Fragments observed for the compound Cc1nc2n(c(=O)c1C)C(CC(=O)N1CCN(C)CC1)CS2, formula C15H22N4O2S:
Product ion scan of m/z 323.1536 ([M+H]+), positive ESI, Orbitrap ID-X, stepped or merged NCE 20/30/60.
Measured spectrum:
54.0335 3 C3H4N+
70.0648 4 C4H8N+
99.0913 10 C5H11N2+
101.1070 2 C5H13N2+
110.0596 2 C6H8NO+
136.0753 30 C8H10NO+
162.0784 3 C9H10N2O+
167.1177 31 C9H15N2O+
181.0427 3 C8H9N2OS+
195.0584 36 C9H11N2OS+
223.0533 100 C10H11N2O2S+
323.1530 30 C15H23N4O2S+
